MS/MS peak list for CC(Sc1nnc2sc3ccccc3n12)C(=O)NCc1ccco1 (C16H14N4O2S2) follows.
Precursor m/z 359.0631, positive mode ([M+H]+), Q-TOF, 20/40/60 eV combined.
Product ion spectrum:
# large, 30-100%
81.0336 [C5H5O+]; 234.0160 [C10H8N3S2+]; 262.0110 [C11H8N3OS2+]; 359.0636 [C16H15N4O2S2+]
# medium, 5-30%
149.0175; 165.9788; 176.0309; 191.9819; 192.9887; 264.0074
# small, 0-5%
177.9783; 236.0123
CCS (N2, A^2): 182.5
